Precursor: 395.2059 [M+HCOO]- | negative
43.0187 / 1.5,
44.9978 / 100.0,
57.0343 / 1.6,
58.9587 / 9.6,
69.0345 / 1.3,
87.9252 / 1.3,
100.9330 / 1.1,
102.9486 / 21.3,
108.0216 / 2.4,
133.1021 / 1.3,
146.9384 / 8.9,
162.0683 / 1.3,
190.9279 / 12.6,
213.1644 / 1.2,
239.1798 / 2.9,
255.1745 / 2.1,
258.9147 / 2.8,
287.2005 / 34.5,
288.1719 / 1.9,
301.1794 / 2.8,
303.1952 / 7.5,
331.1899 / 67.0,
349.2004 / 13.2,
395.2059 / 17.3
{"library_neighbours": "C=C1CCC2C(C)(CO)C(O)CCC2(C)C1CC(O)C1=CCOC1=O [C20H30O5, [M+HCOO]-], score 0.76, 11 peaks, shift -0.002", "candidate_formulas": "C13H27FN6O4 (-0.2 ppm), C18H29F3O3 (+2.3 ppm), C14H23FN10 (-4.1 ppm), C20H30O5 (-4.6 ppm), C16H26F4N4 (-4.7 ppm); 13 CHNOPSFCl formulas within 5 ppm", "formula": "C20H30O5", "precursor_ion": "C21H31O7-", "fragments": "349.2004 C20H29O5-, 331.1899 C20H27O4-, 303.1952 C19H27O3-, 287.2005 C19H27O2-, 44.9978 CHO2-", "class": "Lactones / Gamma butyrolactones", "np_class": "Terpenoids > Diterpenoids > Labdane diterpenoids", "smiles": "C=C1CCC2C(C)(CO)C(O)CCC2(C)C1CC=C1C(=O)OCC1O", "name": "Andrographolide", "main_genus": "Andrographis", "instrument": "Orbitrap ID-X, MSn scans merged into one pseudo-MS2", "collision_energy": "merged NCE 15/20/40/60"}
